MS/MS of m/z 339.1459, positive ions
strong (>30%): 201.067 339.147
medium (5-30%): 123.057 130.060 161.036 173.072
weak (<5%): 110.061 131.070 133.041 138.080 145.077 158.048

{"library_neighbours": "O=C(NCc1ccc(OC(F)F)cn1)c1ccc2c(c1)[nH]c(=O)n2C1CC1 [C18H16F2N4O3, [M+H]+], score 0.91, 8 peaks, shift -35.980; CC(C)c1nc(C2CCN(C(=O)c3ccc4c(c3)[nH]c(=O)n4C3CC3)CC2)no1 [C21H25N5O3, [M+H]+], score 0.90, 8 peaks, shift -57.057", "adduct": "[M+H]+", "neutral_mass": "338.1379", "formula": "C18H18N4O3", "rdbe": "12", "groups": "amide, methoxy, benzene ring, pyridine, imidazole", "smiles": "COc1cnccc1CNC(=O)c1ccc2c(c1)[nH]c(=O)n2C1CC1", "instrument": "Bruker timsTOF Pro 2", "collision_energy": "20/40/60 eV combined", "ccs": "192.6"}
